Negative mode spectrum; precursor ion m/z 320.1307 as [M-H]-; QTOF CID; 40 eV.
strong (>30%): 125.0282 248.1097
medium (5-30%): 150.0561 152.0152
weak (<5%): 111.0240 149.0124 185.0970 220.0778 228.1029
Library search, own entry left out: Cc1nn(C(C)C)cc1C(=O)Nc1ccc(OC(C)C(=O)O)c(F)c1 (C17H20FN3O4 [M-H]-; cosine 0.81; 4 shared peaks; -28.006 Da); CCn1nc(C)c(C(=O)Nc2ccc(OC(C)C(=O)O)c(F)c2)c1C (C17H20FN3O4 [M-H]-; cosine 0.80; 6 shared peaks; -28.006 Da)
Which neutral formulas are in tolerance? C17H20FNO4 (+1.1 ppm), C10H20FN7O2S (-1.1 ppm), C14H25Cl2N3O (+1.6 ppm), C15H22F3NOS (+1.7 ppm), C12H21ClFN5O2 (+3.7 ppm); 36 CHNOPSFCl formulas within 10 ppm
Molecular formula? C17H20FNO4
PRECURSOR_FORMULA: C17H19FNO4-
What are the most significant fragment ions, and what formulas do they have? 248.1097 C14H15FNO2-; 152.0152 C7H3FNO2-; 150.0561 C8H8NO2-; 125.0282 C6H4FNO-
Structure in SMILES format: CC(Oc1ccc(NC(=O)CC2=CCCCC2)cc1F)C(=O)O
